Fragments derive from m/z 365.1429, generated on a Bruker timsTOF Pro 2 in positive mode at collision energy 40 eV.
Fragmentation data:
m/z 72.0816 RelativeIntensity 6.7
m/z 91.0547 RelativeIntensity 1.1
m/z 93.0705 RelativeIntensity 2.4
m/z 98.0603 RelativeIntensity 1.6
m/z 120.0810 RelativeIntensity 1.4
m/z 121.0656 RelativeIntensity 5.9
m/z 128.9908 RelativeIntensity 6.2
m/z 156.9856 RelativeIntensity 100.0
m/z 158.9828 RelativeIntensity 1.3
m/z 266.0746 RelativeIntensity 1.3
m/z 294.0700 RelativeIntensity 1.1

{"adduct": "[M+H]+", "neutral_mass": "364.1354", "precursor_ion": "C19H23ClFN2O2+", "fragments": "156.9856 C7H3ClFO+, 128.9908 C6H3ClF+, 72.0816 C4H10N+", "formula": "C19H22ClFN2O2", "groups": "amide, benzene ring, piperidine, pyrrolidine, aryl fluoride, aryl chloride", "smiles": "O=C(c1ccc(Cl)c(F)c1)N1CCC2(CC1)CC2C(=O)N1CCCC1"}
